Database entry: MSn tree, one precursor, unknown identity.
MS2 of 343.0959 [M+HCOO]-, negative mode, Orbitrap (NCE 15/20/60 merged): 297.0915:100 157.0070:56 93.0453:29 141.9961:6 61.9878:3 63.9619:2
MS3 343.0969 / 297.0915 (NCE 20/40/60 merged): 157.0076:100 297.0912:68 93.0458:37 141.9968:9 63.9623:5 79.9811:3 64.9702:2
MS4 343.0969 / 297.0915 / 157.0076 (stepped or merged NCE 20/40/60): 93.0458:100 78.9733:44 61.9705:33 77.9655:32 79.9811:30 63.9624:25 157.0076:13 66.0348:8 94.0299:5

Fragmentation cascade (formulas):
C14H19N2O6S-, minus CH2O2 gives C13H17N2O4S-, minus C8H12O2 gives C5H5N2O2S-
Deduce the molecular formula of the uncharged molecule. C13H18N2O4S. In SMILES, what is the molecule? O=C(O)C1CCC(CNS(=O)(=O)c2cccnc2)CC1.
